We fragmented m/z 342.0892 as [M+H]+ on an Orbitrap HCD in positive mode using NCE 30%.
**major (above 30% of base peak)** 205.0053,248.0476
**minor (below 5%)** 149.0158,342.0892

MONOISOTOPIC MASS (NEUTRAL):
341.0819
Possible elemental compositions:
C19H16ClNO3 (+0.2 ppm), C11H17ClF5NO3 (+0.6 ppm), C15H17FNO5P (-2.7 ppm), C14H16ClF4NO2 (+4.0 ppm), C9H16FN5O6S (+4.1 ppm); 43 CHNOPSFCl formulas within 5 ppm
What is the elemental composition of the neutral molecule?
C19H16ClNO3
Which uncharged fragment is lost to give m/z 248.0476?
C6H6O
Structure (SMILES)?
O=C(NCCOc1ccccc1)c1ccc(-c2ccc(Cl)cc2)o1
What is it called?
5-(4-chlorophenyl)-N-(2-phenoxyethyl)furan-2-carboxamide
